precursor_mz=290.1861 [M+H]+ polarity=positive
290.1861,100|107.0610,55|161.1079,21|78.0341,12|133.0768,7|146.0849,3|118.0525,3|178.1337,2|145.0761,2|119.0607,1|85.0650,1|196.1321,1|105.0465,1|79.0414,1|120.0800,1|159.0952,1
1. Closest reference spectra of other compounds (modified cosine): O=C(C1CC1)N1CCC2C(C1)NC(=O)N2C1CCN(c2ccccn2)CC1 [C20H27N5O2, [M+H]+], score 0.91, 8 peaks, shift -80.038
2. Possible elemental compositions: C16H23N3O2 (-0.7 ppm), C9H20FN9O (+4.6 ppm), C15H28ClNO2 (-7.0 ppm); 10 CHNOPSFCl formulas within 10 ppm
3. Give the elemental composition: C16H23N3O2
4. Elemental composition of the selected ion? C16H24N3O2+
5. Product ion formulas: 161.1079 C10H13N2+, 133.0768 C8H9N2+, 107.0610 C6H7N2+, 78.0341 C5H4N+
6. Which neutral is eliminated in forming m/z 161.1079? C6H11NO2
7. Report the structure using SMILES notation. O=C(NC1CCN(c2ccccn2)CC1)C1CCCOC1
8. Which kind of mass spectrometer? Bruker timsTOF Pro 2
9. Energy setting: 20/40/60 eV combined
10. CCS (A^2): 168.8
